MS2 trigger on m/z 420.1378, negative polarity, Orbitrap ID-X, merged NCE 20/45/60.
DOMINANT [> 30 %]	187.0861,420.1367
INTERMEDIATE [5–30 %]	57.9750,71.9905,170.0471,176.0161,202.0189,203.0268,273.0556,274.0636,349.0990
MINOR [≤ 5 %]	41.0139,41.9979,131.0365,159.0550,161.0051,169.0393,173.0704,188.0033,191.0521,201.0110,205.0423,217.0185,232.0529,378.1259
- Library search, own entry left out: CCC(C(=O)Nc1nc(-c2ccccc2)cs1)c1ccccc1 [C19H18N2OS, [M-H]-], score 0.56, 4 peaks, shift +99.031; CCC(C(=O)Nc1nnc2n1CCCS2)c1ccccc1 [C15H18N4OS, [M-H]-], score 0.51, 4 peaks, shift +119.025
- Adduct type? [M-H]-
- Provide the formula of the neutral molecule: C23H23N3O3S
- Assign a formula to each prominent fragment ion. 203.0268 C10H7N2OS-, 176.0161 C9H6NOS-
- Key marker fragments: 41.9979 = cyanate
- Which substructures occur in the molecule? amide, lactam, benzene ring, thiazole
- Proposed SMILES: CCN1C(=O)COc2ccc(-c3csc(NC(=O)CCc4ccc(C)cc4)n3)cc21
